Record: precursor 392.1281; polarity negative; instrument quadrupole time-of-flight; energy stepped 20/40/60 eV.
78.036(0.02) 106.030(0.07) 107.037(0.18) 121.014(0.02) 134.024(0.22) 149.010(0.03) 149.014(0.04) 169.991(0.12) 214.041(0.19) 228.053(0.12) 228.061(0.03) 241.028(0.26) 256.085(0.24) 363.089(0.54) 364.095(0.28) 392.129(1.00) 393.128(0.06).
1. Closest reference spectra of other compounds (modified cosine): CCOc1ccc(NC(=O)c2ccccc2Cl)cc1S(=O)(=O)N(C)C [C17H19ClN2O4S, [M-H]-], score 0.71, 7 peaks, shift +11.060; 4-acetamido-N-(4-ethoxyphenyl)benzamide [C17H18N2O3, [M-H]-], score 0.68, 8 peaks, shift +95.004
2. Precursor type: [M-H]-
3. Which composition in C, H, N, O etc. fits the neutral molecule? C18H23N3O5S
4. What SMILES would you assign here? CCOc1ccc(NC(=O)c2cccnc2OCC)cc1S(=O)(=O)N(C)C
